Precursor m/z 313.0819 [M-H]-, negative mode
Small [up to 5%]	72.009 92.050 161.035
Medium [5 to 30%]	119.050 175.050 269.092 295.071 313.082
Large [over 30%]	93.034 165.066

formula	C16H14N2O5
fragments	295.071 C16H11N2O4-, 269.092 C15H13N2O3-, 175.050 C9H7N2O2-, 165.066 C8H9N2O2-, 119.050 C8H7O-, 93.034 C6H5O-, 92.050 C6H6N-
groups	carboxylic acid; amide; benzene ring
smiles	O=C(COc1ccccc1)NNC(=O)c1ccccc1C(=O)O
instrument	Orbitrap ID-X
collision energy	NCE 20
